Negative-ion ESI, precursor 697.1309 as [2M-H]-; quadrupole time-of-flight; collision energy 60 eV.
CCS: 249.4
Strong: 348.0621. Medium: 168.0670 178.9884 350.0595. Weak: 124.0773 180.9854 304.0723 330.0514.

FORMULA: C15H15ClF3NO3
PRECURSOR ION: C30H29Cl2F6N2O6-
SMILES: C1CC(C(=O)O)CCC1NC(=O)c1cc(Cl)cc(C(F)(F)F)c1
